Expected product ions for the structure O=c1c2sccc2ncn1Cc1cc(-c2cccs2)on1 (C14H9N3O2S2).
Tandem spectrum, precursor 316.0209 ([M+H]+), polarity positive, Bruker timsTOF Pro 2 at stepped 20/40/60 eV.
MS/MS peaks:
strong (>30%): 316.023 [C14H10N3O2S2+]
medium (5-30%): 109.012 110.991 135.003 [C6H3N2S+] 136.023 [C7H6NS+]
weak (<5%): 110.010 135.986 [C6H2NOS+] 153.013 [C6H5N2OS+] 164.017 [C8H6NOS+] 165.014 166.020 [C7H6N2OS+]
